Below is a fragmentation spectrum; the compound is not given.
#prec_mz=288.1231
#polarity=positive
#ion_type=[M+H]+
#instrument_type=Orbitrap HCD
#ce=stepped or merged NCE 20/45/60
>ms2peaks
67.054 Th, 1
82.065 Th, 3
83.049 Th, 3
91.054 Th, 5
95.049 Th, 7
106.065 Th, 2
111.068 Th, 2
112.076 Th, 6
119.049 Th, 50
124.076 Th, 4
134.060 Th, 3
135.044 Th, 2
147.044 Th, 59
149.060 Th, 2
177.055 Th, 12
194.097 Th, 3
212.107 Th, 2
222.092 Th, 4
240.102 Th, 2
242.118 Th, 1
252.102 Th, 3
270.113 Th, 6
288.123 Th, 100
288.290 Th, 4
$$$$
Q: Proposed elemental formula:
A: C16H17NO4
Q: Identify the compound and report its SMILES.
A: OC1C=C2CCN3Cc4cc5c(cc4C(C1O)C23)OCO5
Q: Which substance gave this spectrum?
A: lycorine
Q: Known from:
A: Crinum asiaticum, Sternbergia lutea and others
